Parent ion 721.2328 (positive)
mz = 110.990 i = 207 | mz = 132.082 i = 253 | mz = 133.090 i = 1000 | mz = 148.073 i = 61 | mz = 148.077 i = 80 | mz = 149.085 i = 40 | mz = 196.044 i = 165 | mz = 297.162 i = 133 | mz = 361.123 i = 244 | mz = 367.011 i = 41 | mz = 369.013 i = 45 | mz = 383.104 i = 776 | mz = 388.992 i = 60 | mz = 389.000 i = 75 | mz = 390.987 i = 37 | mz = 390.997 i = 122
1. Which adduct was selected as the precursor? [2M+H]+
2. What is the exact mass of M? 360.1144
3. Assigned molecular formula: C18H20N2O4S
4. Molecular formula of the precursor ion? C36H41N4O8S2+
5. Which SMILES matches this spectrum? COc1ccc(NC(C)=O)cc1S(=O)(=O)N1CCCc2ccccc21
6. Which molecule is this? N-[4-methoxy-3-(1,2,3,4-tetrahydroquinoline-1-sulfonyl)phenyl]acetamide
7. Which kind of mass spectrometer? Bruker timsTOF Pro 2
8. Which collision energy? 40 eV
9. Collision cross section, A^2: 256.2
